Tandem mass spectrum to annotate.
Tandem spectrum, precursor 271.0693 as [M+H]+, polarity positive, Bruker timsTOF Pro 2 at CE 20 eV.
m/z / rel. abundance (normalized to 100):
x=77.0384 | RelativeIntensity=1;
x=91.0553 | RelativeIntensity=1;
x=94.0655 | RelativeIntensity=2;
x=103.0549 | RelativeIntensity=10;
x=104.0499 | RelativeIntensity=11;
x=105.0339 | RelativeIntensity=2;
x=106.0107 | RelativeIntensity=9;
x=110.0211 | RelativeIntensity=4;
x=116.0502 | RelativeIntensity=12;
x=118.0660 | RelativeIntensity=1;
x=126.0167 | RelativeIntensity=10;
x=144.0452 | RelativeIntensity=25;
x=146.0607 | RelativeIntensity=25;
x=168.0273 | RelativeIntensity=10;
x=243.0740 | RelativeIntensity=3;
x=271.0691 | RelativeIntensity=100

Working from [M+H]+: M = 271.0693 - 1.0073 = 270.0620 Da.
formula_candidates=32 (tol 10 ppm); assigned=C12H9F3N2O2; error=+1.5 ppm; rdbe=8
Taking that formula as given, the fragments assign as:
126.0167 C3H3F3NO+, loss of C9H7NO
110.0211 C3H3F3N+, loss of C9H7NO2
106.0107 C3H2F2NO+, loss of C9H8FNO
Rough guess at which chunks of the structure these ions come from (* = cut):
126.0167 *C(=O)NCC(F)(F)F
Pretty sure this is 3-phenyl-N-(2,2,2-trifluoroethyl)-1,2-oxazole-5-carboxamide, C12H9F3N2O2, SMILES C(F)(F)(F)CNC(=O)c1cc(-c2ccccc2)no1.
